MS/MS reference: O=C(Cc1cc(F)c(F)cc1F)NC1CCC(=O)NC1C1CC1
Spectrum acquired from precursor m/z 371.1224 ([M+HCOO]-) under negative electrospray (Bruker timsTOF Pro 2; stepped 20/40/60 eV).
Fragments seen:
85.0091 <4%> | 105.0156 <6%> | 125.0191 <11%> = C7H3F2- | 145.0267 <100%> = C7H4F3- | 167.0186 <18%> = C8H3F2NO-
168.0263 <41%> = C8H4F2NO- | 305.1102 <90%> = C16H15F2N2O2- | 325.1165 <32%> = C16H16F3N2O2-
CCS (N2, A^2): 180.7
